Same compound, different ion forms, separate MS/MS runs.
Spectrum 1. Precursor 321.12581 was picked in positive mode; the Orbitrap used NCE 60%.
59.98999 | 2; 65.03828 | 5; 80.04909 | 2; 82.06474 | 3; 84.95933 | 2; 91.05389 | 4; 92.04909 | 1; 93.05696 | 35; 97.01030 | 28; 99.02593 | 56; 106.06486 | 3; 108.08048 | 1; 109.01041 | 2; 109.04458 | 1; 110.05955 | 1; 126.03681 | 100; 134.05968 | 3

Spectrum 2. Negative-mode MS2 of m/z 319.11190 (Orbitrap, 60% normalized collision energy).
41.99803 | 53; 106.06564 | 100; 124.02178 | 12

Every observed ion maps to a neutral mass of 320.1185 from 321.12581 as [M+H]+; 320.1192 from 319.11190 as [M-H]-.
- Elemental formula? C16H20N2O3S
- For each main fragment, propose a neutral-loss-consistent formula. from the [M-H]- precursor, 106.06564 C7H8N-, 41.99803 CNO-
- Which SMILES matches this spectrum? Cc1ccccc1NC(=O)NCC(OCCO)c1cccs1
